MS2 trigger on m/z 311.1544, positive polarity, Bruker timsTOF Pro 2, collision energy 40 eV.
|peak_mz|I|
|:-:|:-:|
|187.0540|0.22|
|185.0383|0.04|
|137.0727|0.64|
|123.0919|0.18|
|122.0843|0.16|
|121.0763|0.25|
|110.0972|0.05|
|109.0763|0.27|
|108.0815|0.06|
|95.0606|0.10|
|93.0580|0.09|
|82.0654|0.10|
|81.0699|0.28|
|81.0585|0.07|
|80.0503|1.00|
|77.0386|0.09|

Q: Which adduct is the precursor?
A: [M+H]+
Q: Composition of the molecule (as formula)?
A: C14H22N4O2S
Q: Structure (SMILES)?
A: S(=O)(=O)(c1cc(C2CC2)nn1C)N1CC(N)C2(CCC2)C1
Q: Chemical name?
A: 6-[(3-cyclopropyl-1-methyl-1H-pyrazol-5-yl)sulfonyl]-6-azaspiro[3.4]octan-8-amine
